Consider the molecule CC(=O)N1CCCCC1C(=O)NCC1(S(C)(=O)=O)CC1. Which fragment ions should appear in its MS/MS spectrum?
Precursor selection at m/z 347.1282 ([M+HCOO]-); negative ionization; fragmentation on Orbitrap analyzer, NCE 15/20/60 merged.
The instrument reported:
peak_mz: 44.9978,63.9619,78.9854,119.0168,259.1119,301.1224
rel. int.: 18,8,53,14,11,100
ann: -,O2S-,CH3O2S-,C4H7O2S-,C11H19N2O3S-,C13H21N2O4S-
